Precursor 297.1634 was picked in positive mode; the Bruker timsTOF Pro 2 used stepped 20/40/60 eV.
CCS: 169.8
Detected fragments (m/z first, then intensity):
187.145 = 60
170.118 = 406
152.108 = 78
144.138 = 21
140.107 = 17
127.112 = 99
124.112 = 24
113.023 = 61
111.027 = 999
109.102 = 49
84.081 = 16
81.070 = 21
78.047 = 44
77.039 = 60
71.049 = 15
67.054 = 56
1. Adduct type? [M+H]+
2. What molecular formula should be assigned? C15H24N2O2S
3. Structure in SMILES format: Cc1ccc(CNC(=O)NCCCC2CCCCO2)s1
